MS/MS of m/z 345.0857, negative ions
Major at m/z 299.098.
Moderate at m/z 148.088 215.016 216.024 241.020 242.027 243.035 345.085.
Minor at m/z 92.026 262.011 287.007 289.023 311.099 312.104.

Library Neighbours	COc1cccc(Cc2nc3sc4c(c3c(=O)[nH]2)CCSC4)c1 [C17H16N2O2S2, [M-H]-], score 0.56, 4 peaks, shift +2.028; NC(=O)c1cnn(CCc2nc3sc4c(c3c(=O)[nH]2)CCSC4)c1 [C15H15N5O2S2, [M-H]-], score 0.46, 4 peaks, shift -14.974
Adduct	[M-H]-
Neutral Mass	346.0922
Formula	C16H18N4OS2
Smiles	CC(C)(C)n1cc(-c2nc3sc4c(c3c(=O)[nH]2)CCSC4)cn1
Instrument	Bruker timsTOF Pro 2
Collision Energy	40 eV
Ccs	192.0
